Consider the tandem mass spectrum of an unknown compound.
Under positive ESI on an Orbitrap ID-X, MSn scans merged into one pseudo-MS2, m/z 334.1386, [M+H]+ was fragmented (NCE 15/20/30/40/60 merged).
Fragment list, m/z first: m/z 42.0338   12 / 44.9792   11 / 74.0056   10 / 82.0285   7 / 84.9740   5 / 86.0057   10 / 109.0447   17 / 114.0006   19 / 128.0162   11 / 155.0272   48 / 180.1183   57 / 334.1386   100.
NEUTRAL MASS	333.1311
PRECURSOR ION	C17H21FN3OS+
FRAGMENTS	180.1183 C11H15FN+; 155.0272 C6H7N2OS+; 128.0162 C5H6NOS+; 109.0447 C7H6F+; 82.0285 C4H4NO+; 42.0338 C2H4N+
FORMULA	C17H20FN3OS
SMILES	CNc1snc(C)c1C(=O)N1CCC(Cc2ccc(F)cc2)C1
